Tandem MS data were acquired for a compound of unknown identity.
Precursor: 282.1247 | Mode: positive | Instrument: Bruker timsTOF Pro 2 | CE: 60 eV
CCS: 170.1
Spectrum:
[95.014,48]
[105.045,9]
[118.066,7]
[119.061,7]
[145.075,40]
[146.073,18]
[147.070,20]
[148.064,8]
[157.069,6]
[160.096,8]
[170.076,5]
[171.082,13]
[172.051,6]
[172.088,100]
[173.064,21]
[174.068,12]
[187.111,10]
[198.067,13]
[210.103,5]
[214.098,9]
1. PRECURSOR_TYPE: [M+H]+
2. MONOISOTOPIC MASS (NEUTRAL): 281.1164
3. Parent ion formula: C16H16N3O2+
4. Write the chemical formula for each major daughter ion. 172.088 C10H10N3+, 145.075 C9H9N2+, 95.014 C5H3O2+
5. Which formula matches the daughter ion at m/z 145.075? C9H9N2+
6. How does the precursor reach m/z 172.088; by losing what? C6H6O2
7. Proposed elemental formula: C16H15N3O2
8. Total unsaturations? 11
9. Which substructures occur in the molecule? amide, benzene ring, furan, imidazole
10. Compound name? N-(2-cyclopropyl-1-methyl-1H-1,3-benzodiazol-5-yl)furan-3-carboxamide
11. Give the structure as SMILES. Cn1c(C2CC2)nc2cc(NC(=O)c3ccoc3)ccc21
